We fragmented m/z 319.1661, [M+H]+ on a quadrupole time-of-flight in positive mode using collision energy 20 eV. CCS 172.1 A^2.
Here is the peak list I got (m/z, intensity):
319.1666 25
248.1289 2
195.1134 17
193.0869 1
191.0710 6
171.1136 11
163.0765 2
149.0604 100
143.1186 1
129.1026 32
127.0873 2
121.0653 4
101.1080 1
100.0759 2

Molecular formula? C17H22N2O4. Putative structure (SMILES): C1(CC(=O)N2CCN(C)C(=O)C2C)COc2cc(OC)ccc21.
